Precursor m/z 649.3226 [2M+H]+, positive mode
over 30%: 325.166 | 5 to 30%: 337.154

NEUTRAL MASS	324.1586
FORMULA	C18H20N4O2
FRAGMENTS	325.166 C18H21N4O2+
INSTRUMENT	Bruker timsTOF Pro 2
COLLISION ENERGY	20 eV
CCS	239.3
